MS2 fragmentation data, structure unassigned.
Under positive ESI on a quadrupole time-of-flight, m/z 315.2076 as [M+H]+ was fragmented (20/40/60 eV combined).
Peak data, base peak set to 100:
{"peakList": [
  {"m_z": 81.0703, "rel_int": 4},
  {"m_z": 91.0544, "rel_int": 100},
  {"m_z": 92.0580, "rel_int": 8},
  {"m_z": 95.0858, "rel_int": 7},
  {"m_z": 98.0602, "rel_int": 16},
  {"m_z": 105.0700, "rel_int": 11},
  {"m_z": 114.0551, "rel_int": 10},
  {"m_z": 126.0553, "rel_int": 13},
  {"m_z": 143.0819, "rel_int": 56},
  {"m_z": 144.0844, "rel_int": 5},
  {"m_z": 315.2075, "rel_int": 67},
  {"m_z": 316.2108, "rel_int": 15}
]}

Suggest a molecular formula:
C19H26N2O2
Connectivity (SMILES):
C1CCCC(NC(=O)C2CCC(=O)NC2)C1Cc1ccccc1
What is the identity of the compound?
N-(2-benzylcyclohexyl)-6-oxopiperidine-3-carboxamide
